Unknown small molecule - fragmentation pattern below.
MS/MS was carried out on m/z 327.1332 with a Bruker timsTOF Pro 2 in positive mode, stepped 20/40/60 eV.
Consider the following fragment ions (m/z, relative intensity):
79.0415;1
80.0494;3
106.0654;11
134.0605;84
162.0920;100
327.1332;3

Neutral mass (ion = [M+H]+): 327.1332 - 1.0073 = 326.1259 Da.
formula_candidates=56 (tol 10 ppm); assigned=C18H18N2O4; error=-2.2 ppm; rdbe=11
So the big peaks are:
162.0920 C10H12NO+, loss of C8H7NO3
134.0605 C8H8NO+, loss of C10H11NO3
106.0654 C7H8N+, loss of C11H11NO4
All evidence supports C18H18N2O4 with the connectivity O=C(O)c1cccc(C(=O)NC2CCCOC2c2ccncc2)c1.
